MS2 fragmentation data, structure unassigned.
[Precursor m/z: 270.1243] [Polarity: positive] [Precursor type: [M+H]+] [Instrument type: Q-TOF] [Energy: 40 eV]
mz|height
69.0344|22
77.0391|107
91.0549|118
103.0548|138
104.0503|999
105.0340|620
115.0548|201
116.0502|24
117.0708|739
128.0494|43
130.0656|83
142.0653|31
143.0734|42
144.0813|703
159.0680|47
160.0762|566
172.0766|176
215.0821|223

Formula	C15H15N3O2
Smiles	C#CCNC(=O)NCCc1coc(-c2ccccc2)n1
